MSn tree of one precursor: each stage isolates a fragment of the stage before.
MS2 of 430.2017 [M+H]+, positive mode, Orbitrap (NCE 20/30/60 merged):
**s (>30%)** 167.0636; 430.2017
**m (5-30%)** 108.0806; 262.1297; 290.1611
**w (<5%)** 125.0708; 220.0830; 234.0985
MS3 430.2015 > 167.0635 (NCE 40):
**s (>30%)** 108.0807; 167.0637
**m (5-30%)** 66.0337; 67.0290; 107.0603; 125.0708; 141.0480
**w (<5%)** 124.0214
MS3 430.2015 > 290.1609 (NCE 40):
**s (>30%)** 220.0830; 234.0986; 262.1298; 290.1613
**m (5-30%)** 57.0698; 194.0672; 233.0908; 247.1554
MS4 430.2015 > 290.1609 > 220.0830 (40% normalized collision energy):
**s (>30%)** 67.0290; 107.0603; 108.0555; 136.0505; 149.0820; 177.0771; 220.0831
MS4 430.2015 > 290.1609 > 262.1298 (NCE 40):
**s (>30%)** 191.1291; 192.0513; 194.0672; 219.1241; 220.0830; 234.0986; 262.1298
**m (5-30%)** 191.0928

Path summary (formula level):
C20H28N7O2S+ -(C12H17N5O2)-> C8H11N2S+
C20H28N7O2S+ -(C6H8N2S)-> C14H20N5O2+ -(C5H10)-> C9H10N5O2+
C20H28N7O2S+ -(C6H8N2S)-> C14H20N5O2+ -(C2H4)-> C12H16N5O2+
1. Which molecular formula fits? C20H27N7O2S
2. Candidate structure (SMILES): Cc1cc(C)nc(SCCn2c(N3CCC(C)CC3)nc3c2c(=O)[nH]c(=O)n3C)n1
